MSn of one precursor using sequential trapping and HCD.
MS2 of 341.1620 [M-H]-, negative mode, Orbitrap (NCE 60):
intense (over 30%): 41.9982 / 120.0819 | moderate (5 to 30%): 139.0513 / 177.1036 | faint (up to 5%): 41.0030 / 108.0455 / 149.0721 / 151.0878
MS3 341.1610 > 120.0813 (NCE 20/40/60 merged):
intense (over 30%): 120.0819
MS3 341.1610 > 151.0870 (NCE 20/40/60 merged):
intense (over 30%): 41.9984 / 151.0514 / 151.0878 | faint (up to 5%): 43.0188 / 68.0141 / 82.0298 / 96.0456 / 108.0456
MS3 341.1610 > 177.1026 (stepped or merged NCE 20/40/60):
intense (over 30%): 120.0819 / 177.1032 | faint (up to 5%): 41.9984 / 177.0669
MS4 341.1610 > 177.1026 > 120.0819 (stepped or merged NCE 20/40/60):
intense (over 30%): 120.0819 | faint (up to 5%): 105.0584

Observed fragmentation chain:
C18H21N4O3- -(C10H11N3O3)-> C8H10N-
C18H21N4O3- -(C10H10N2O2)-> C8H11N2O-
C18H21N4O3- -(C8H8N2O2)-> C10H13N2O- -(C2H3NO)-> C8H10N-
1. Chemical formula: C18H22N4O3
2. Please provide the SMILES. Cc1cc(C)cc(NC(=O)CN2CCC(c3cc(=O)[nH]c(=O)[nH]3)C2)c1
